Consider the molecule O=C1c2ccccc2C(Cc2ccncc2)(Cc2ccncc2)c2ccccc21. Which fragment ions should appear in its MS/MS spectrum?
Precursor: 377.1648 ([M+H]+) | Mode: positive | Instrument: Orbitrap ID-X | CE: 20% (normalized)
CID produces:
strong (>30%): 93.0571
medium (5-30%): 377.1651 285.1153
weak (<5%): 284.1076 94.0649
